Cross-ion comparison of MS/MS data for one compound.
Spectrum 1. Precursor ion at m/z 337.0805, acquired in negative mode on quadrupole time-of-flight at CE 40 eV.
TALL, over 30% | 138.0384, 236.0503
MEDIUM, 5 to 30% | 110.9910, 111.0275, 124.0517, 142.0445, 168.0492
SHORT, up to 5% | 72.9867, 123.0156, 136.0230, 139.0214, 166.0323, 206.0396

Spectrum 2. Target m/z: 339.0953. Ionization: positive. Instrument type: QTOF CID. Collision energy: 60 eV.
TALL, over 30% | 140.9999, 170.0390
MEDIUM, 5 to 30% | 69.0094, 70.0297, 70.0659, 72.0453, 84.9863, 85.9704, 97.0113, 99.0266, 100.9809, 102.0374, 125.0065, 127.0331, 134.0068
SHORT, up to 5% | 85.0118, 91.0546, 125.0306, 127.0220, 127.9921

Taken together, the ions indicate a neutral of 338.0878 from 337.0805 as [M-H]-; 338.0880 from 339.0953 as [M+H]+.
FORMULA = C14H18N4O2S2
FRAGMENTS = from the [M+H]+ precursor, 170.0390 C6H8N3OS+, 134.0068 C7H4NS+, 127.0331 C5H7N2S+, 97.0113 C5H5S+, 69.0094 C2HN2O+
SMILES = CCCc1nnc(NC(=O)N2CCOC(c3ccsc3)C2)s1
